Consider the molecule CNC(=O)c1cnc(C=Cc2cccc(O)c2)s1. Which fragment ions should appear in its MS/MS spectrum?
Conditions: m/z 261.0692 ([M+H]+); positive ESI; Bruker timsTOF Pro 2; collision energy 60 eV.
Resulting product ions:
{"mz_values": [65.039,77.039,86.006,89.039,91.055,98.006,101.039,102.047,103.055,115.055,117.058,118.065,128.051,131.050,160.022,170.061,173.029,174.037,186.038,189.024], "intensity_values": [10,27,12,15,100,20,15,10,19,34,25,20,29,20,26,16,12,20,14,20], "ann": ["C5H5+","C6H5+","C3H4NS+","C7H5+","C7H7+","","C8H5+","C8H6+","C8H7+","","","","","","","","C10H7NS+","C10H8NS+","C11H8NS+",""]}
Ion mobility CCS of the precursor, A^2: 164.1
